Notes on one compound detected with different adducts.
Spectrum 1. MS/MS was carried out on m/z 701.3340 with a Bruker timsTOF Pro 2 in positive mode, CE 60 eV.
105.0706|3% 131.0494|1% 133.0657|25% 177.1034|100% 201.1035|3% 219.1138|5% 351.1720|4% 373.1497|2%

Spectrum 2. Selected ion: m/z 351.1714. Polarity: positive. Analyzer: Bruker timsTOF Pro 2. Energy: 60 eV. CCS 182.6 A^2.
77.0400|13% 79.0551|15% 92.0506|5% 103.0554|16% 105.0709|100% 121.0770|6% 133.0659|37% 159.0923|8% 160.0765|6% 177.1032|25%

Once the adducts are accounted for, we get 350.1634 from 701.3340 as [2M+H]+, 350.1641 from 351.1714 as [M+H]+.
FORMULA: C21H22N2O3
FRAGMENTS: from the [M+H]+ precursor, 177.1032 C10H13N2O+; 133.0659 C9H9O+; 105.0709 C8H9+; 103.0554 C8H7+; 79.0551 C6H7+
SMILES: O=C(CC1CCOc2ccccc21)Nc1cccc(N2CCCC2=O)c1
